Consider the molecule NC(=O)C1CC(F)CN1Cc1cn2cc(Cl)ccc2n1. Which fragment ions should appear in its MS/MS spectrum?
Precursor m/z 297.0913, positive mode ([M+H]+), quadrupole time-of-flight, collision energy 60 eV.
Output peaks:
76.0187:3 103.0301:5 111.9952:35 139.0062:100 165.0216:37
